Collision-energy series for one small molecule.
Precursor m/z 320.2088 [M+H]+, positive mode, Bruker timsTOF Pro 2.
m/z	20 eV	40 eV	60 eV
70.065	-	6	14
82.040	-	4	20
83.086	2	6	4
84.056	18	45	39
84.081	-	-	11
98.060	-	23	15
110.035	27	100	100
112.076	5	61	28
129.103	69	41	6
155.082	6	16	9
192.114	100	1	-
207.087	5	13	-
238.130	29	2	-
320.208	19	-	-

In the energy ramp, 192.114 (C10H14N3O+) starts as the base peak and 110.035 (C4H4N3O+) ends as it.
{"fragments": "238.130 C10H16N5O2+, 207.087 C9H11N4O2+, 192.114 C10H14N3O+, 155.082 C7H11N2O2+, 129.103 C6H13N2O+, 112.076 C6H10NO+, 110.035 C4H4N3O+, 98.060 C5H8NO+", "formula": "C16H25N5O2", "smiles": "CN1CC(NC(=O)Nc2ccnn2C2CCCCC2)CCC1=O"}
